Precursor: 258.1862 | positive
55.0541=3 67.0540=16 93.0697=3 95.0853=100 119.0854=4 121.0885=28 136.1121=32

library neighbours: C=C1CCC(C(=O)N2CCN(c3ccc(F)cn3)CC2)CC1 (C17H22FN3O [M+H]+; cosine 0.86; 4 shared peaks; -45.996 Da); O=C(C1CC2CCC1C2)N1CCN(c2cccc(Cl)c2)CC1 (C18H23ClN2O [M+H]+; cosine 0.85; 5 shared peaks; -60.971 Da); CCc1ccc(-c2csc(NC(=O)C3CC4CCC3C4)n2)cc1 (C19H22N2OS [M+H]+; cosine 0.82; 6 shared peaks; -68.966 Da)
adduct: [M+H]+
neutral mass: 257.1780
formula: C17H23NO
precursor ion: C17H24NO+
smiles: Cc1cc(C)c(NC(=O)C2CC3CCC2C3)c(C)c1
instrument: Orbitrap ID-X
collision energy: NCE 60%
